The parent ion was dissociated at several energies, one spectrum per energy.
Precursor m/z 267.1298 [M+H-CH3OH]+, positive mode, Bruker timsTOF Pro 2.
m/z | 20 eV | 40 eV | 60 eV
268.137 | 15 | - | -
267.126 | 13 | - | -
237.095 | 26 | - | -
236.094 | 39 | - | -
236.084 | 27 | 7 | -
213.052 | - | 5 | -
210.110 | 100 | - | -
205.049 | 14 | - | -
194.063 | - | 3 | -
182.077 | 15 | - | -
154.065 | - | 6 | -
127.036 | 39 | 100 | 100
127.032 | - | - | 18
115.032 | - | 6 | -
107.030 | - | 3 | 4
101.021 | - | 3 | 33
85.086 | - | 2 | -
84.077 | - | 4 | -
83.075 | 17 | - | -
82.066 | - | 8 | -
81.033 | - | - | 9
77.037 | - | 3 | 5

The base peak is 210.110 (C12H14F2N+) when the collision energy is low and 127.036 (C7H5F2+) when it is high.
formula	C15H20F2N2O2
smiles	CNC(=O)C1(COC)CCCN1Cc1cc(F)ccc1F
name	1-[(2,5-difluorophenyl)methyl]-2-(methoxymethyl)-N-methylpyrrolidine-2-carboxamide
